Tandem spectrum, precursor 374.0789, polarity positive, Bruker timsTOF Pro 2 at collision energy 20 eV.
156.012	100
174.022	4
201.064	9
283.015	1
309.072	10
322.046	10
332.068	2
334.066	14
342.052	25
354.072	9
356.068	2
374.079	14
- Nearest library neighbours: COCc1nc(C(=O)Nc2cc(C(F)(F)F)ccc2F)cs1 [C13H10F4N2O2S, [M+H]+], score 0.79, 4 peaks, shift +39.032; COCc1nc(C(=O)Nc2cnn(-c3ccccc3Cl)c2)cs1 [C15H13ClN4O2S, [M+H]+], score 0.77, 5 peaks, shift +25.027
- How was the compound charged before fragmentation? [M+H]+
- Neutral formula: C15H14F3N3O3S
- Annotate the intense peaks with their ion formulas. 342.052 C14H11F3N3O2S+, 334.066 C15H13FN3O3S+, 156.012 C6H6NO2S+
- Degrees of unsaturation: 9
- Write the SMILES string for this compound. COCc1nc(C(=O)Nc2ccc(NC(C)=O)cc2C(F)(F)F)cs1
- Name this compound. N-[4-acetamido-2-(trifluoromethyl)phenyl]-2-(methoxymethyl)-1,3-thiazole-4-carboxamide
